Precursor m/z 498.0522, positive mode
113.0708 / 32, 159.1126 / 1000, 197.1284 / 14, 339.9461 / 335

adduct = [M+H]+
formula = C19H20IN3O5
groups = amide; carbamate; benzene ring; piperazine; furan
smiles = c1cc(I)cc(C(=O)N2CCN(C(=O)OCC)CC2)c1NC(=O)c1ccco1
instrument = Orbitrap ID-X
collision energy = NCE 20%
